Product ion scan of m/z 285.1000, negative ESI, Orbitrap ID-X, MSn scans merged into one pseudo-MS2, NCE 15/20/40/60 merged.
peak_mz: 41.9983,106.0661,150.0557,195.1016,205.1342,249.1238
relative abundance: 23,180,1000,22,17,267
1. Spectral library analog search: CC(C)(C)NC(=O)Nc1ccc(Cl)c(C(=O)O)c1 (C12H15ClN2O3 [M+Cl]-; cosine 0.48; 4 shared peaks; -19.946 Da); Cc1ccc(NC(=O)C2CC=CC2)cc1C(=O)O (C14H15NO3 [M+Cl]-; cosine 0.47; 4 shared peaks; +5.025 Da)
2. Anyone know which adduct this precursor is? [M+Cl]-
3. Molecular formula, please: C13H18N2O3
4. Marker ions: 41.9983 = cyanate
5. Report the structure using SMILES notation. Cc1ccc(C(=O)O)cc1NC(=O)NC(C)(C)C
